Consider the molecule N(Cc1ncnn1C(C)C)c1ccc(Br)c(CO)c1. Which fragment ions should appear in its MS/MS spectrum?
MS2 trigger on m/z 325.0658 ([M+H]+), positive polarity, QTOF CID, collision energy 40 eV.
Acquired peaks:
213.987 999 C8H9BrNO+
185.083 806 C10H9N4+
186.090 571
195.976 284 C8H7BrN+
70.041 268 C2H4N3+
265.009 177 C10H10BrN4+
200.979 108
82.041 103 C3H4N3+
159.080 97
112.088 85 C5H10N3+
168.966 73 C7H6Br+
183.976 72 C7H7BrN+
117.058 48 C8H7N+
124.087 37 C6H10N3+
105.058 36 C7H7N+
132.068 28
222.986 26
158.071 26
134.061 23 C8H8NO+
CCS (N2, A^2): 166.5
